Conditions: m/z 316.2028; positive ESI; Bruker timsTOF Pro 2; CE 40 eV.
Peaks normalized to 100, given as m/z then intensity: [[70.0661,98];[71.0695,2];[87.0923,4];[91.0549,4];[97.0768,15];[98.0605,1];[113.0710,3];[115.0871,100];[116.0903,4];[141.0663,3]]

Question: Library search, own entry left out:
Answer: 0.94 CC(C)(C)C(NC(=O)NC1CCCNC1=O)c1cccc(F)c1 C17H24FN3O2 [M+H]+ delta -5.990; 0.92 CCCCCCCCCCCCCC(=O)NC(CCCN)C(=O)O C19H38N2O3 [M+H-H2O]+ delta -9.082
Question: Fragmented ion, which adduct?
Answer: [M+H]+
Question: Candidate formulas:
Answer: C15H26FN3O3 (-0.9 ppm), C18H25N3O2 (+2.7 ppm), C15H29N3O2S (-8.0 ppm); 18 CHNOPSFCl formulas within 10 ppm
Question: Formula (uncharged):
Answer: C18H25N3O2
Question: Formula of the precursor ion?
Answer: C18H26N3O2+
Question: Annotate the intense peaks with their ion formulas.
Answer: 115.0871 C5H11N2O+, 113.0710 C5H9N2O+, 97.0768 C5H9N2+, 91.0549 C7H7+, 87.0923 C4H11N2+, 70.0661 C4H8N+
Question: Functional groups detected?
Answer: lactam, urea, benzene ring
Question: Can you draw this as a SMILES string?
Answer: O=C(NCC1(Cc2ccccc2)CCC1)NC1CCCNC1=O
